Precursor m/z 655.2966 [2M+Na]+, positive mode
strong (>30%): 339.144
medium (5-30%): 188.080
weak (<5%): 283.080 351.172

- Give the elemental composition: C16H20N4O3
- Which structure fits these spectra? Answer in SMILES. CCC(C)c1cc(C(=O)Nc2cccc(NC(=O)NC)c2)on1
- Instrument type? Bruker timsTOF Pro 2
- CE: 20/40/60 eV combined
- Collision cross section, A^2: 253.5
